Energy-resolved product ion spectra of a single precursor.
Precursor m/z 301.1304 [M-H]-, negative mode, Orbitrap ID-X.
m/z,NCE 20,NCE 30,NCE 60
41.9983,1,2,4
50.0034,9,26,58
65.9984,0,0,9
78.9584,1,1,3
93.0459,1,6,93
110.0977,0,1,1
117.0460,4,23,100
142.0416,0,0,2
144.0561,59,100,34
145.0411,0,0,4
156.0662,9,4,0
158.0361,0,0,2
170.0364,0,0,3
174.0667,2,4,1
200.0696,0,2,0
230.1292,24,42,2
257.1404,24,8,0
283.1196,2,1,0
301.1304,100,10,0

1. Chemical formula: C15H18N4O3
2. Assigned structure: c1(C(=O)NC(C(=O)O)C(C)CC)cnn(-c2cccnc2)c1
